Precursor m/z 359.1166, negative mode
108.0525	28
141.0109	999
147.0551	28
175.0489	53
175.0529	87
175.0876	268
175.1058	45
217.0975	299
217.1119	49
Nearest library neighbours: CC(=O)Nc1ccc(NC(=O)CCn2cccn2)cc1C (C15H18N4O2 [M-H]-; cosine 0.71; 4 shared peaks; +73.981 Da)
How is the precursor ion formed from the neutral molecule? [M-H]-
How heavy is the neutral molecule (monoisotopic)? 360.1241
Formula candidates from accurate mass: C19H21ClN2O3 (-0.5 ppm), C10H25N4O6PS (+1.8 ppm), C8H16F4N10S (+6.3 ppm); 97 CHNOPSFCl formulas within 10 ppm
Assigned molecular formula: C19H21ClN2O3
Give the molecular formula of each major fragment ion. 175.0489 C9H7N2O2-; 141.0109 C7H6ClO-
Connectivity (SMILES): CC(=O)Nc1ccc(NC(=O)CCCOc2ccc(Cl)cc2C)cc1
Which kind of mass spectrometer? Bruker timsTOF Pro 2
Collision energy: 40 eV
Collision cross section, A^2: 187.7
